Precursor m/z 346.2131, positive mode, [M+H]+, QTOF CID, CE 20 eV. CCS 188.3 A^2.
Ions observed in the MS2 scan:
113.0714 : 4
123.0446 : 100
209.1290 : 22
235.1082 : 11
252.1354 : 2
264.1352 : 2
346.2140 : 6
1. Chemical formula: C19H27N3O3
2. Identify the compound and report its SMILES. Cc1cc(C(=O)N2CCN(C(=O)NC3CC3C3CCC3)CC2)c(C)o1
